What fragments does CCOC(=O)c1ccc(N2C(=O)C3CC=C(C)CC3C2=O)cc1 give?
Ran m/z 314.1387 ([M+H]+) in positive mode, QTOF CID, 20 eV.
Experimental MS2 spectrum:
Peak m/z | norm. int.
93.0703 | 5
95.0859 | 100
123.0808 | 3
192.0656 | 6
214.1227 | 5
242.1185 | 47
258.1133 | 3
268.0972 | 10
270.1496 | 3
286.1083 | 48
314.1393 | 67
